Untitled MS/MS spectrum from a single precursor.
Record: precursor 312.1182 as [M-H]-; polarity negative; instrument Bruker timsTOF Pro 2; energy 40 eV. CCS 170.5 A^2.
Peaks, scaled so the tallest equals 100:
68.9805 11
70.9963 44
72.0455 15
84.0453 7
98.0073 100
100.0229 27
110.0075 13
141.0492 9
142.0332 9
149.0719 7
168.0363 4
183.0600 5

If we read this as [M-H]-, the neutral should be 312.1182 + 1.0073 = 313.1255 Da.
Taking C17H19N3OS from the 36 candidates at 10 ppm (+1.9 ppm error, RDBE 10).
Reading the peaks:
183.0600 C8H11N2OS-, loss of C9H7N
168.0363 C7H8N2OS-, loss of C10H10N
141.0492 C6H9N2S-, loss of C11H9NO
110.0075 C5H4NS-, loss of C12H14N2O
100.0229 C4H6NS-, loss of C13H12N2O
98.0073 C4H4NS-, loss of C13H14N2O
84.0453 C4H6NO-, loss of C13H12N2S
72.0455 C3H6NO-, loss of C14H12N2S
68.9805 C3HS-, loss of C14H17N3O
With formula C17H19N3OS, the structure that explains the spectrum is C(Cc1c[nH]c2ccccc12)C(=O)N(C)Cc1scnc1C.
